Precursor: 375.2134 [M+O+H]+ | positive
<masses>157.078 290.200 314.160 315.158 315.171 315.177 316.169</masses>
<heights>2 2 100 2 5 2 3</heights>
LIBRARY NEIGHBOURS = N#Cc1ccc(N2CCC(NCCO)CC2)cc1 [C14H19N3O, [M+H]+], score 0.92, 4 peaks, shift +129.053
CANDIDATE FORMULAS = C18H26N6O2 (-1.4 ppm), C20H35ClOS (+4.2 ppm), C11H31FN8S2 (+4.2 ppm), C11H31N6O5P (+5.2 ppm), C21H30N2OS (+9.3 ppm); 41 CHNOPSFCl formulas within 10 ppm
FORMULA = C18H26N6O2
FRAGMENTS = 314.160 C16H20N5O2+
RDBE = 9
GROUPS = amide; tertiary amine; pyrrolidine; pyrimidine
SMILES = Cc1cc(CNC(=O)c2nc(C)c(C)c(N3CCC(N(C)C)C3)n2)on1
INSTRUMENT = Bruker timsTOF Pro 2
COLLISION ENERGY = 20 eV
CCS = 195.0
